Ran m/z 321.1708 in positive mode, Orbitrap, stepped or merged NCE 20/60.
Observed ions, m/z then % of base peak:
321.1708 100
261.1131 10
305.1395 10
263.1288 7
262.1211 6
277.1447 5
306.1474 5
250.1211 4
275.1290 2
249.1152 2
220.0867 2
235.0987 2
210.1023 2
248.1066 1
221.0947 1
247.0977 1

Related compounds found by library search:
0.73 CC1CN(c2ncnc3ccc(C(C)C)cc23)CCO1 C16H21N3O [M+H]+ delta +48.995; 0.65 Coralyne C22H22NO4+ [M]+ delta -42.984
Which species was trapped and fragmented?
[M+H]+
Formulas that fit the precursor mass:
C15H25FO6 (0.0 ppm), C11H21F5N4O (-0.1 ppm), C19H20N4O (-0.6 ppm), C14H20F4N4 (+3.5 ppm), C16H21FN4O2 (-4.2 ppm); 15 CHNOPSFCl formulas within 5 ppm
Formula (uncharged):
C19H20N4O
Which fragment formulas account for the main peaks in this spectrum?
305.1395 C18H17N4O+, 263.1288 C16H15N4+, 261.1131 C16H13N4+
Precursor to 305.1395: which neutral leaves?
CH4
Write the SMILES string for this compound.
CC(C)c1cc(N2CCOCC2)n2c(nc3ccccc32)c1C#N
